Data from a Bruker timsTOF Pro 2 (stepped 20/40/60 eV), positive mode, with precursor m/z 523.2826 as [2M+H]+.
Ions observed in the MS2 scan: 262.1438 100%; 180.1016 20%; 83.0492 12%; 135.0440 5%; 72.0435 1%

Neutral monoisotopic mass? 261.1365. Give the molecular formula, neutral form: C15H19NO3. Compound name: 5-(dimethylcarbamoyl)-2-methylphenyl 2-methylcyclopropane-1-carboxylate. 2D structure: Cc1ccc(C(=O)N(C)C)cc1OC(=O)C1CC1C.
